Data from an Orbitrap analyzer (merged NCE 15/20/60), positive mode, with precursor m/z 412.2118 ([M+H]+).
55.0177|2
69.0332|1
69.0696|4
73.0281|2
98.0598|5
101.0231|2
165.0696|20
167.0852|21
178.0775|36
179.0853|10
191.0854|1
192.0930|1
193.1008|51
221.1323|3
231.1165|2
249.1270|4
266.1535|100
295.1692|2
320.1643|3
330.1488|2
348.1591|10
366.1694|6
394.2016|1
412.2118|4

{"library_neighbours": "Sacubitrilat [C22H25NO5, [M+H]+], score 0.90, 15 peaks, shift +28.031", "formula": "C24H29NO5", "fragments": "266.1535 C18H20NO+; 193.1008 C15H13+; 178.0775 C14H10+; 167.0852 C13H11+; 165.0696 C13H9+", "class": "Benzenoids > Benzene and substituted derivatives > Biphenyls and derivatives", "smiles": "CCOC(=O)C(C)CC(Cc1ccc(-c2ccccc2)cc1)NC(=O)CCC(=O)O", "name": "Sacubitril"}
